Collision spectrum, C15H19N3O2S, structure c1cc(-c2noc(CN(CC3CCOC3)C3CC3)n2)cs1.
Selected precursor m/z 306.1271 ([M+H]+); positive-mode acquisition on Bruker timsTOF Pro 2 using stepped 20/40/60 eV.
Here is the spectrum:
Product m/z,Relative intensity (%),label
82.0650,3,C5H8N+
84.0808,100,C5H10N+
110.0967,2,C7H12N+
137.0175,12,C6H5N2S+
154.1232,24,C9H16NO+
236.0855,7,C11H14N3OS+
CCS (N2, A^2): 170.8
